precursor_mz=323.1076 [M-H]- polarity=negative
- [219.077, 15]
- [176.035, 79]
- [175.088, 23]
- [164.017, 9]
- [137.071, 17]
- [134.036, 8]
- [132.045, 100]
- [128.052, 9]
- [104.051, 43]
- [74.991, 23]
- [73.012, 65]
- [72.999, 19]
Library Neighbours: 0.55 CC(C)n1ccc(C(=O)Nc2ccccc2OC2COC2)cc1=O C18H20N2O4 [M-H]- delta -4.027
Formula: C15H20N2O4S
Precursor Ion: C15H19N2O4S-
Fragments: 176.035 C9H6NO3-; 132.045 C8H6NO-; 73.012 C3H5S-
Smiles: CC1CN(C(=O)NCc2cccc(C(=O)O)c2)CCS(=O)C1
Instrument: Bruker timsTOF Pro 2
Collision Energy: 40 eV
Ccs: 174.1
